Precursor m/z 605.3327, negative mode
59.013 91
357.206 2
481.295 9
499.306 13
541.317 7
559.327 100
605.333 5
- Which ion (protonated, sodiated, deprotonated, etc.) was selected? [M+HCOO]-
- Monoisotopic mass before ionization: 560.3349
- Formula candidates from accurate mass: C32H48O8 (-0.8 ppm), C29H49FO9 (-2.8 ppm), C25H53O11P (+3.5 ppm), C28H49F5O3S (+4.0 ppm), C24H49FN2O11 (+4.4 ppm); 105 CHNOPSFCl formulas within 5 ppm
- Formula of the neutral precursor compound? C32H48O8
- Which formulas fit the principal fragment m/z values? 559.327 C32H47O8-, 541.317 C32H45O7-, 499.306 C30H43O6-, 481.295 C30H41O5-, 59.013 C2H3O2-
- Chemotaxonomic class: Lipids and lipid-like molecules / Steroids and steroid derivatives
- What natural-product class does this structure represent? Terpenoids; Triterpenoids; Cucurbitane triterpenoids
- Please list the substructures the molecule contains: ester; ketone; alcohol; steroid-type tetracycle
- Identify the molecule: Dihydrocucurbitacin b
- Deduced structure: CC(=O)OC(C)(C)CCC(=O)C(C)(O)C1C(O)CC2(C)C3CC=C4C(CC(O)C(=O)C4(C)C)C3(C)C(=O)CC12C
- Known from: Bryonia alba, Wilbrandia ebracteata, Bryonia dioica and others
- Instrument: Orbitrap ID-X
- Collision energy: NCE 15
